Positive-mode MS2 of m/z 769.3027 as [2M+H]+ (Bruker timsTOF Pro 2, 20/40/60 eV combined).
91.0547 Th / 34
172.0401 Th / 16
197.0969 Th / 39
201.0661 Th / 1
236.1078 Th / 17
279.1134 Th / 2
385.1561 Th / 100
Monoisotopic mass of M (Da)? 384.1474
Which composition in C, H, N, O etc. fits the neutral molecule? C24H20N2O3
Assigned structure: O=C(NCc1ccc(OCc2ccccc2)cc1)c1c[nH]c(=O)c2ccccc12
